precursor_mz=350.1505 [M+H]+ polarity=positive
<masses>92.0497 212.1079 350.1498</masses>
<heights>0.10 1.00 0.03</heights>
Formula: C20H19N3O3
Precursor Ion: C20H20N3O3+
Fragments: 212.1079 C14H14NO+; 92.0497 C6H6N+
Groups: amide, benzene ring, pyridine
Name: 6-hydroxy-N-(1-{4-[(pyridin-3-yl)methoxy]phenyl}ethyl)pyridine-3-carboxamide
Smiles: CC(NC(=O)c1ccc(O)nc1)c1ccc(OCc2cccnc2)cc1
Instrument: Bruker timsTOF Pro 2
Collision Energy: 20 eV
Ccs: 178.4
